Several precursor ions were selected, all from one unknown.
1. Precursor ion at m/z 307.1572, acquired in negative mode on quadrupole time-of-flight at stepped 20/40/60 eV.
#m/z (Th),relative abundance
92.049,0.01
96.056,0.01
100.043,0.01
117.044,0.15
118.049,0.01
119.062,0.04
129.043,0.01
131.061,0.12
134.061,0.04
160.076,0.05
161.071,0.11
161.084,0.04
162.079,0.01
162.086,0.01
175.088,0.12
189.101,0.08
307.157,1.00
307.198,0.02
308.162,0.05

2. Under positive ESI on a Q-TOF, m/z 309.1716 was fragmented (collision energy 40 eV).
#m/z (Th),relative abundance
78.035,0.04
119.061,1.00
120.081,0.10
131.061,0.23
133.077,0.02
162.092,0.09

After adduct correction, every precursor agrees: 308.1645 from 307.1572 as [M-H]-, 308.1643 from 309.1716 as [M+H]+.
Best-fit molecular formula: C18H20N4O
Which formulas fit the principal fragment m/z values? from the [M+H]+ precursor, 162.092 C10H12NO+; 131.061 C8H7N2+; 120.081 C8H10N+; 119.061 C7H7N2+
SMILES: CC(=O)Nc1cccc(C(C)NCc2cnc3ccccn23)c1
